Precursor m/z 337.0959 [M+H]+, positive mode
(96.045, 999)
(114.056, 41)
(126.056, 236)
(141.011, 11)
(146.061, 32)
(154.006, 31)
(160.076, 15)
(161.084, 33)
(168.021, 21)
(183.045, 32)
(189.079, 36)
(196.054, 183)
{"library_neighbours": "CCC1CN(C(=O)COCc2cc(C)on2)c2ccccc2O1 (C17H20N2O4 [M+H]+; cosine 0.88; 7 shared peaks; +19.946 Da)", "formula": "C16H17ClN2O4", "precursor_ion": "C16H18ClN2O4+", "fragments": "196.054 C10H11ClNO+, 126.056 C6H8NO2+, 96.045 C5H6NO+", "smiles": "Cc1cc(COCC(=O)N2CC(C)Oc3ccc(Cl)cc32)no1", "name": "1-(6-chloro-2-methyl-3,4-dihydro-2H-1,4-benzoxazin-4-yl)-2-[(5-methyl-1,2-oxazol-3-yl)methoxy]ethan-1-one", "instrument": "Bruker timsTOF Pro 2", "collision_energy": "40 eV", "ccs": "177.4"}
